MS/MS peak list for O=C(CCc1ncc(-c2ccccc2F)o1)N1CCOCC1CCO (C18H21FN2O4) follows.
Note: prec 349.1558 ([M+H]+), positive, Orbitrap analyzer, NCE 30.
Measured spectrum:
# LARGE [over 30%]
218.061 [C12H9FNO2+]
# MEDIUM [5 to 30%]
86.060 [C4H8NO+] 114.091 [C6H12NO+] 176.051 [C10H7FNO+] 331.145 [C18H20FN2O3+]
# SMALL [up to 5%]
58.065 [C3H8N+] 132.102 [C6H14NO2+]
